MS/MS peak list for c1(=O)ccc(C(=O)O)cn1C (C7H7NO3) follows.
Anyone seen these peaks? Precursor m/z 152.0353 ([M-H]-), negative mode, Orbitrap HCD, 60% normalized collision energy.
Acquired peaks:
strong (>30%): 51.024 107.037 [C6H5NO-]
medium (5-30%): 41.003
